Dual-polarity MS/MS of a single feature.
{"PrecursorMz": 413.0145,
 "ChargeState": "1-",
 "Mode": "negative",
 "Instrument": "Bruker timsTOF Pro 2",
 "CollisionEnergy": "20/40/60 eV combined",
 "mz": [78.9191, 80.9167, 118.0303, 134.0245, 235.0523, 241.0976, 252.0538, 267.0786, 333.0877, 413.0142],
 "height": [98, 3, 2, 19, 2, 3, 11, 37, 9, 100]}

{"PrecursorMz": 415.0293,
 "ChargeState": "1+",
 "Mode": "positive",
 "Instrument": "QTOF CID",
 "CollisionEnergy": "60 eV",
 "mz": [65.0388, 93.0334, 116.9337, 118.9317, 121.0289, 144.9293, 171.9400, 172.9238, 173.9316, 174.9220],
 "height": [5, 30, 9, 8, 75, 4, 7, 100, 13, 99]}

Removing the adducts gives 414.0218 from 413.0145 as [M-H]-, 414.0220 from 415.0293 as [M+H]+.
Formula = C19H15BrN2O4
Fragments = from the [M-H]- precursor, 333.0877 C19H13N2O4-; 267.0786 C15H11N2O3-; 252.0538 C14H8N2O3-; 134.0245 C7H4NO2-; 78.9191 Br-
Smiles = C(=O)(Nc1ccccc1OC)c1ccc(NC(=O)c2ccc(Br)o2)cc1
